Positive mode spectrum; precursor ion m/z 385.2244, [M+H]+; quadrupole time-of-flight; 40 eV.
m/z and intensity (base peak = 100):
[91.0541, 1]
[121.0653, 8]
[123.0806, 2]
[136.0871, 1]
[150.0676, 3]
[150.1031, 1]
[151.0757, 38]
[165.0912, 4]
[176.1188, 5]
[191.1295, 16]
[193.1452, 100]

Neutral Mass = 384.2161
Formula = C21H28N4O3
Smiles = COc1ccc(OC)c(CCC(=O)N2CCC(c3n[nH]c(C4CC4)n3)CC2)c1
Name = 1-[4-(5-cyclopropyl-1H-1,2,4-triazol-3-yl)piperidin-1-yl]-3-(2,5-dimethoxyphenyl)propan-1-one
